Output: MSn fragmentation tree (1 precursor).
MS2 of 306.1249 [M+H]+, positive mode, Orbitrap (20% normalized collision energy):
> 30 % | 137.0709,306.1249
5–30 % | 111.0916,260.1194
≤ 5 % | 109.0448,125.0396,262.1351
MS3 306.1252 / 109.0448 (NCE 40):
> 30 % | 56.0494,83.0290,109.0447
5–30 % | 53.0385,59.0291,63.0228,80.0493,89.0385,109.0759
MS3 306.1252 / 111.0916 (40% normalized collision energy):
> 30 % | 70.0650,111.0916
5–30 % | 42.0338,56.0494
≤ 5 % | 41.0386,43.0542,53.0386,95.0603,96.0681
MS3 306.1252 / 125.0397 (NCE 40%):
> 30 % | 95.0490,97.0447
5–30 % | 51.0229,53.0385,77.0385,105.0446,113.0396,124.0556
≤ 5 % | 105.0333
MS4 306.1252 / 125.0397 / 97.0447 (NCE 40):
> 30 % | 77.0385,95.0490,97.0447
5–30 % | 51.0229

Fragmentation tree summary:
C15H17FN3O3+, minus C8H11N3O3 gives C7H6F+
C15H17FN3O3+, minus C9H6FNO3 gives C6H11N2+
C15H17FN3O3+, minus C8H11N3O2 gives C7H6FO+, minus CO gives C6H6F+
1. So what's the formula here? C15H16FN3O3
2. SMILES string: Cc1nn(C)c(C)c1C(=O)NC(C(=O)O)c1ccccc1F
